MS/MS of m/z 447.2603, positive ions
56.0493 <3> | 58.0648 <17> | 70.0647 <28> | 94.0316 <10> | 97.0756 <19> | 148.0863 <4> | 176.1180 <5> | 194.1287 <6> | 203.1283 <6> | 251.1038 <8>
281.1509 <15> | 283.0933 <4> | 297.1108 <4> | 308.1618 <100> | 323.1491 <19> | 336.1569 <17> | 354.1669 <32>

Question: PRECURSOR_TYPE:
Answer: [M+H]+
Question: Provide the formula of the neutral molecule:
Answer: C24H30N8O
Question: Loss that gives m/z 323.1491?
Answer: C8H14N
Question: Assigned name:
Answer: Trilaciclib
Question: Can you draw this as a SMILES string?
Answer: CN1CCN(c2ccc(Nc3ncc4cc5n(c4n3)C3(CCCCC3)CNC5=O)nc2)CC1
Question: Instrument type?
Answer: Orbitrap ID-X
Question: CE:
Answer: NCE 60
